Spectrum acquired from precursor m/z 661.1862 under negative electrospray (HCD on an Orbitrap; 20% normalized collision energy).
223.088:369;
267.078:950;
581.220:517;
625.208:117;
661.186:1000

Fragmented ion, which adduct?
[M+Cl]-
Proposed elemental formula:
C31H32F2N4O8
For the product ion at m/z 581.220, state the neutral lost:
CHClO2
Can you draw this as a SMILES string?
CC(=O)NCC1CN(c2ccc(OCC3(O)CCN(c4cc5c(cc4F)c(=O)c(C(=O)O)cn5C4CC4)CC3)c(F)c2)C(=O)O1
